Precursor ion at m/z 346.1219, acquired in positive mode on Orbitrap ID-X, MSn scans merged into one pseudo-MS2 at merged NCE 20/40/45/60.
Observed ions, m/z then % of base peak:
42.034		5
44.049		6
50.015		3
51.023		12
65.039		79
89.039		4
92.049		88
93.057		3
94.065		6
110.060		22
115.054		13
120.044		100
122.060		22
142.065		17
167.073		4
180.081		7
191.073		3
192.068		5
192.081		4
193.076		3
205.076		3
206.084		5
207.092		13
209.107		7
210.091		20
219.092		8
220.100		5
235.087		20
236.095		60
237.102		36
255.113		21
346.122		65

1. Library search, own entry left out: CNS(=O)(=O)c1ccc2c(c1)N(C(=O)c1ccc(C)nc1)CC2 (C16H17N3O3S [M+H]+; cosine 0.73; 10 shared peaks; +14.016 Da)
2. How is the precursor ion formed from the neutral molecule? [M+H]+
3. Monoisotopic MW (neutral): 345.1147
4. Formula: C17H19N3O3S
5. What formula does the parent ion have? C17H20N3O3S+
6. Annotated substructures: amide; sulfonamide; benzene ring; pyridine
7. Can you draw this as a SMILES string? Cc1ccc(C(=O)N2CCc3ccc(S(=O)(=O)N(C)C)cc32)cn1
8. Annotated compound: N,N-dimethyl-1-(6-methylpyridine-3-carbonyl)-2,3-dihydro-1H-indole-6-sulfonamide
